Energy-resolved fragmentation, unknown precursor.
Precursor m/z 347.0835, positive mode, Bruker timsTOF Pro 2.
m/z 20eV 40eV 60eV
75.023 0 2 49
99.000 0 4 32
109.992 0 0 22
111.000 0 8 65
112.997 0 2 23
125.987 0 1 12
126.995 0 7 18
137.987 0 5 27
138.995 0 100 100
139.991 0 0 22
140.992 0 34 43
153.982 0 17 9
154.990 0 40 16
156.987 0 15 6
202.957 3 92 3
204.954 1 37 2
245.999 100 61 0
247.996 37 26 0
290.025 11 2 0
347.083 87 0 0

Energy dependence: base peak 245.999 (C9H9ClNO3S+) at low CE -> 138.995 (C7H4ClO+) at high CE.
{"adduct": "[M+H]+", "formula": "C14H19ClN2O4S", "smiles": "CC1CN(C(=O)c2cc(S(=O)(=O)N(C)C)ccc2Cl)CCO1"}
